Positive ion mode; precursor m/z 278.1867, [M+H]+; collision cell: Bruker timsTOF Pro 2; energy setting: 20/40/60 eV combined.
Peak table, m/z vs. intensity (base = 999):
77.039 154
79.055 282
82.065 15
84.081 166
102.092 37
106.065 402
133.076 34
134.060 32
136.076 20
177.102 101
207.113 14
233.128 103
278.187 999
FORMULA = C15H23N3O2
RDBE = 6
SMILES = CCc1cccc(C(=O)N2CCOC(CN(C)C)C2)n1
